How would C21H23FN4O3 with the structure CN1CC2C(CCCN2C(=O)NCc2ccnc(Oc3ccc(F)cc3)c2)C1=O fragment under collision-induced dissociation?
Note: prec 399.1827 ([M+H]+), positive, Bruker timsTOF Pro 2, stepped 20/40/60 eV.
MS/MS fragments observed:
mz: 90.034, int: 0.03 = C6H4N+
mz: 96.081, int: 0.05 = C6H10N+
mz: 105.045, int: 0.03 = C6H5N2+
mz: 111.056, int: 0.03 = C5H7N2O+
mz: 124.076, int: 0.08 = C7H10NO+
mz: 126.092, int: 0.04 = C7H12NO+
mz: 133.040, int: 0.10 = C7H5N2O+
mz: 138.092, int: 0.05 = C8H12NO+
mz: 151.051, int: 0.02 = C7H7N2O2+
mz: 153.102, int: 0.15 = C8H13N2O+
mz: 155.118, int: 0.21 = C8H15N2O+
mz: 174.072, int: 0.06 = C11H9FN+
mz: 181.097, int: 0.22 = C9H13N2O2+
mz: 203.074, int: 0.18
mz: 217.077, int: 0.03 = C12H10FN2O+
mz: 219.093, int: 0.03 = C12H12FN2O+
mz: 245.072, int: 1.00 = C13H10FN2O2+
mz: 399.183, int: 0.79 = C21H24FN4O3+
